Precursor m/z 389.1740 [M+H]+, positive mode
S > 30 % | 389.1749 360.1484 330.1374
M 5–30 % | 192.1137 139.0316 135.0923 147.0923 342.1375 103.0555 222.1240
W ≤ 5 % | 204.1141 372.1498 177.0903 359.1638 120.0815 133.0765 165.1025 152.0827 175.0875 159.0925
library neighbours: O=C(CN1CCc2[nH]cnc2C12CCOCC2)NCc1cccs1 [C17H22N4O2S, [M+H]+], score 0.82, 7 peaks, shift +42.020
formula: C20H25ClN4O2
precursor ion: C20H26ClN4O2+
fragments: 360.1484 C19H23ClN3O2+; 342.1375 C19H21ClN3O+; 330.1374 C18H21ClN3O+; 192.1137 C10H14N3O+; 147.0923 C9H11N2+; 139.0316 C8H8Cl+; 135.0923 C8H11N2+; 103.0555 C8H7+
groups: amide; secondary amine; benzene ring; imidazole; aryl chloride
smiles: CC(NC(=O)Cn1cnc2c1CCNC21CCOCC1)c1ccc(Cl)cc1
instrument: Bruker timsTOF Pro 2
collision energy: stepped 20/40/60 eV
ccs: 195.9
